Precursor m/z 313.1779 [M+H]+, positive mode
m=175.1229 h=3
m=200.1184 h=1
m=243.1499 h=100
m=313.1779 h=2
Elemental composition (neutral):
C16H20N6O
Peak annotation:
243.1499 C15H19N2O+, 175.1229 C11H15N2+
Annotated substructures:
amide, benzene ring, indole
Which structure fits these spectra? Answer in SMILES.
CC(C)n1ccc2c(NC(=O)CCCn3cnnn3)cccc21
Instrument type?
Orbitrap ID-X
CE:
NCE 15
